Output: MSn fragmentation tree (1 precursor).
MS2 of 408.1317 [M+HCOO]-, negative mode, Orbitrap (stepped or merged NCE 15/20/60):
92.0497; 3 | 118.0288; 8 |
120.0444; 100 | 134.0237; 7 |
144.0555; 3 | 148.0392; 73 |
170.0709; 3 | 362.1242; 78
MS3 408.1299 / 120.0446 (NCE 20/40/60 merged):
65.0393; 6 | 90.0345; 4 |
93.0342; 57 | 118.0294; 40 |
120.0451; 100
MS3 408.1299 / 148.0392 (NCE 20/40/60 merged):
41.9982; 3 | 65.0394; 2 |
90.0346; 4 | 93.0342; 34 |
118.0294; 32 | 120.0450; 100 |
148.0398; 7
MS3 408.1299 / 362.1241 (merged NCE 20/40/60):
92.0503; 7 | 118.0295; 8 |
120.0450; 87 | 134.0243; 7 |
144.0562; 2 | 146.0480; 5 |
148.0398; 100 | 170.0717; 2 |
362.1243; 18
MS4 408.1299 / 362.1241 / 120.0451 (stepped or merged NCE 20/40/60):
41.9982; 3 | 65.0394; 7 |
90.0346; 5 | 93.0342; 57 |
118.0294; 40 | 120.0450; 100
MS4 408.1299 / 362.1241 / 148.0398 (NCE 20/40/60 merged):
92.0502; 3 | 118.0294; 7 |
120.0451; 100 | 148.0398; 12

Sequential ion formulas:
C20H18N5O5-, minus C13H12N4O4 gives C7H6NO-
C20H18N5O5-, minus CH2O2 gives C19H16N5O3-, minus C12H10N4O2 gives C7H6NO-
C20H18N5O5-, minus CH2O2 gives C19H16N5O3-, minus C11H10N4O gives C8H6NO2-
Q: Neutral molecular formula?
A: C19H17N5O3
Q: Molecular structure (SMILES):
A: Cn1nc(-c2cccnc2)cc1CNC(=O)Cn1c(=O)oc2ccccc21
